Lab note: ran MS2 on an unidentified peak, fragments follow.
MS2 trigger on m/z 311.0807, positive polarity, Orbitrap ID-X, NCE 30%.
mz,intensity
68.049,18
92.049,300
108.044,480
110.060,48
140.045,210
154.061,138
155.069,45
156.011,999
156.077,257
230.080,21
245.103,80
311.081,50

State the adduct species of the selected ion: [M+H]+. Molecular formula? C12H14N4O4S. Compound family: Benzenoids > Benzene and substituted derivatives > Benzenesulfonamides. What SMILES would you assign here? COc1ncnc(NS(=O)(=O)c2ccc(N)cc2)c1OC. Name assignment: Sulfadoxine.
